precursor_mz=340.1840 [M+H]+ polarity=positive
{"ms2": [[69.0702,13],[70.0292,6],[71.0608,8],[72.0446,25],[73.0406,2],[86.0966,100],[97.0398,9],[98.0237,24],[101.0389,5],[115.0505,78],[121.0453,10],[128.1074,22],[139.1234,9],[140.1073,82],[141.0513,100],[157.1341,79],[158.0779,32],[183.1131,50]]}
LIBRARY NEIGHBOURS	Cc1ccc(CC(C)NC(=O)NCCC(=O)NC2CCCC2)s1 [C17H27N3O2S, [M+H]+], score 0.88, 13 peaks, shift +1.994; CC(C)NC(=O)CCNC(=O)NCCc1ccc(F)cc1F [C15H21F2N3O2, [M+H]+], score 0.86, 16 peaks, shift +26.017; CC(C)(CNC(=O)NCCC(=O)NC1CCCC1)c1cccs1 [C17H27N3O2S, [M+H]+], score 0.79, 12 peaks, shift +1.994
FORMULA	C17H23F2N3O2
NAME	N-cyclopentyl-3-({[2-(3,5-difluorophenyl)ethyl]carbamoyl}amino)propanamide
SMILES	O=C(CCNC(=O)NCCc1cc(F)cc(F)c1)NC1CCCC1
INSTRUMENT	Bruker timsTOF Pro 2
COLLISION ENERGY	40 eV
CCS	180.8
